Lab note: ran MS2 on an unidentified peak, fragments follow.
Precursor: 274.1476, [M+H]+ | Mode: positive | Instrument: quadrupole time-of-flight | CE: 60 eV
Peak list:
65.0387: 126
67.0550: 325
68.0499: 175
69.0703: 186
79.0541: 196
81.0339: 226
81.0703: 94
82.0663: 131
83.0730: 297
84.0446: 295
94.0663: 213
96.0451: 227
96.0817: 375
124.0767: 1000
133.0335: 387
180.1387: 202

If [M+H]+ is correct, the neutral compound is 274.1476 - 1.0073 = 273.1403 Da.
formula_candidates=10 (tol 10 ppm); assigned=C13H23NO3S; error=+1.7 ppm; rdbe=3
Main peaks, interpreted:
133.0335 C5H9O2S+, loss of C8H15NO
124.0767 C7H10NO+, loss of C6H14O2S
96.0817 C6H10N+, loss of C7H14O3S
96.0451 C5H6NO+, loss of C8H18O2S
84.0446 C4H6NO+, loss of C9H18O2S
83.0730 C5H9N+, loss of C8H15O3S
67.0550 C5H7+, loss of C8H17NO3S
Substructure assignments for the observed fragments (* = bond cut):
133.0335 *CC1CCS(=O)(=O)C1
84.0446 *C(=O)N(*)C1CC1
Structure: CC(C)CN(C(=O)CC1CCS(=O)(=O)C1)C1CC1 (C13H23NO3S).
